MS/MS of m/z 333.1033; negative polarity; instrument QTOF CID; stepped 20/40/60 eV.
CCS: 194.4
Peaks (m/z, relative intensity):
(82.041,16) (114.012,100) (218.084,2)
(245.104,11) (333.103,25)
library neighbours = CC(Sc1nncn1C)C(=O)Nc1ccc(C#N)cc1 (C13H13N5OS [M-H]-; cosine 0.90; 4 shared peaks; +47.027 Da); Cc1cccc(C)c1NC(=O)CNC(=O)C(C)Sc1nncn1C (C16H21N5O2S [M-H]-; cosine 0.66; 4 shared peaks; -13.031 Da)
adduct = [M-H]-
candidate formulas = C10H21F2N2O6P (+0.1 ppm), C15H18N4O3S (+1.8 ppm), C20H15FN2O2 (-3.5 ppm), C11H17F2N6O2P (-3.9 ppm), C9H18ClF3N6O2 (-7.8 ppm); 79 CHNOPSFCl formulas within 10 ppm
formula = C15H18N4O3S
fragments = 114.012 C3H4N3S-, 82.041 C3H4N3-
name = N-(3,4-dihydro-2H-1,5-benzodioxepin-7-yl)-2-[(4-methyl-4H-1,2,4-triazol-3-yl)sulfanyl]propanamide
smiles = CC(Sc1nncn1C)C(=O)Nc1ccc2c(c1)OCCCO2
